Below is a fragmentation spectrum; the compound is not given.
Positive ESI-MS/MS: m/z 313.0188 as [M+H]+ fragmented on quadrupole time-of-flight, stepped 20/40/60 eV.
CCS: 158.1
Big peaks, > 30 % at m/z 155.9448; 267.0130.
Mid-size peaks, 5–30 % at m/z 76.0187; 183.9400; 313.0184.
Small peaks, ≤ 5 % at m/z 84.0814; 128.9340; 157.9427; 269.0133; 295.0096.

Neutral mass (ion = [M+H]+): 313.0188 - 1.0073 = 312.0115 Da.
Elemental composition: C12H13BrN2O3, +1.8 ppm, RDBE 7.
Product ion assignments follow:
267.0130 C11H12BrN2O+, loss of formic acid (or H2O + CO) (CH2O2)
183.9400 C6H3BrNO+, loss of C6H11NO2
155.9448 C5H3BrN+, loss of C7H11NO3
84.0814 C5H10N+, loss of C7H4BrNO3; tetrahydropyridinium (piperidine type)
76.0187 C5H2N+, loss of C7H12BrNO3
Fragment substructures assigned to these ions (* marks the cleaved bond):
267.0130 *C1CCCCN1C(=O)c1ccc(Br)cn1
183.9400 *C(=O)c1ccc(Br)cn1
155.9448 *c1ccc(Br)cn1
84.0814 *C1CCCCN1*
Answer: 1-(5-bromopyridine-2-carbonyl)piperidine-2-carboxylic acid; C12H13BrN2O3; O=C(O)C1CCCCN1C(=O)c1ccc(Br)cn1
